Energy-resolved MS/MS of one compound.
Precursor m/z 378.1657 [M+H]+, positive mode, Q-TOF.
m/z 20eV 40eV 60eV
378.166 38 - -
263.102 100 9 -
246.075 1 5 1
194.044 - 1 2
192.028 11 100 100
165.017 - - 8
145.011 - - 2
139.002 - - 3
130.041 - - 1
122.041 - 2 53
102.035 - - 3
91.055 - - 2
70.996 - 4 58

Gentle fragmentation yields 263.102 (C14H16FN2S+) as the main ion, while stronger fragmentation makes 192.028 (C10H7FNS+) the main ion.
What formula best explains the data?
C19H24FN3O2S
Elucidated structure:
c1ccc(F)c(-c2nc(CNC(C(=O)N3CCOCC3)C(C)C)cs2)c1
